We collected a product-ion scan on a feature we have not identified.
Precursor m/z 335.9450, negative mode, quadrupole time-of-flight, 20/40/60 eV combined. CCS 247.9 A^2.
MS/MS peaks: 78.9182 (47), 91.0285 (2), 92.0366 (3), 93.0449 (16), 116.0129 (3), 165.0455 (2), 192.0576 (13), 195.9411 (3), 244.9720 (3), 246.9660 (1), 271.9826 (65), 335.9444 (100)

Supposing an [M-H]- ion, M works out to 335.9450 + 1.0073 = 336.9523 Da.
The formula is C12H8BrN3O2S (+0.6 ppm, RDBE 10).
Fragment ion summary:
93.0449 C5H5N2-, loss of C7H2BrNO2S
78.9182 Br-, loss of C12H7N3O2S; bromide
Structure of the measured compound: 3-bromo-4-cyano-N-(pyridin-3-yl)benzene-1-sulfonamide, C12H8BrN3O2S, N#Cc1ccc(S(=O)(=O)Nc2cccnc2)cc1Br.
